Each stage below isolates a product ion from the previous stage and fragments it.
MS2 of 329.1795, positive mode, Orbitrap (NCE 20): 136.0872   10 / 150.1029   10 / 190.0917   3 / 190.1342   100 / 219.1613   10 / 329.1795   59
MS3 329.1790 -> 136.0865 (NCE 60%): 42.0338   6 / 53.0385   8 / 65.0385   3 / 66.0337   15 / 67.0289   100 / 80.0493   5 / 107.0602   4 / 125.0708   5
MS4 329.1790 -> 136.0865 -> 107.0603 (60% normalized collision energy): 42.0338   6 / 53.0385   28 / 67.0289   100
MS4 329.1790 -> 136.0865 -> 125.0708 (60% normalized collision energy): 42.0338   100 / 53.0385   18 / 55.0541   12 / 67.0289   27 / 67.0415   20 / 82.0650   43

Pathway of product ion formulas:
C18H25N4S+ -(C11H15NS)-> C7H10N3+ -(CH3N)-> C6H7N2+
- Which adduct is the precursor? [M+H]+
- Give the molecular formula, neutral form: C18H24N4S
- What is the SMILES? Cc1cc(C)nc(N2CCC(N3CCc4sccc4C3)CC2)n1
